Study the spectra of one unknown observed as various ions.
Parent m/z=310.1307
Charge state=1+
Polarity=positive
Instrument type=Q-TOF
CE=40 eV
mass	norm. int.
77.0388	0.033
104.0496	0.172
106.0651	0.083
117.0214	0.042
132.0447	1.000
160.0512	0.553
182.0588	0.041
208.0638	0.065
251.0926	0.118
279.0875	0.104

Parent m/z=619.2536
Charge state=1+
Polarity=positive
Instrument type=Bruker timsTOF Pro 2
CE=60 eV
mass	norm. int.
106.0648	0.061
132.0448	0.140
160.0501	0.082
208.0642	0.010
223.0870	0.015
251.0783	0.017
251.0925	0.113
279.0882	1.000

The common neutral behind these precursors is 309.1234 from 310.1307 as [M+H]+; 309.1232 from 619.2536 as [2M+H]+.
What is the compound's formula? C16H15N5O2
Write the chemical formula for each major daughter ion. from the [2M+H]+ precursor, 279.0882 C15H11N4O2+; 251.0925 C14H11N4O+; 160.0501 C8H6N3O+; 132.0448 C8H6NO+; 106.0648 C7H8N+
Write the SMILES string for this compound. CNC(=O)c1cccc(NC(=O)c2ccc3c(c2)nnn3C)c1
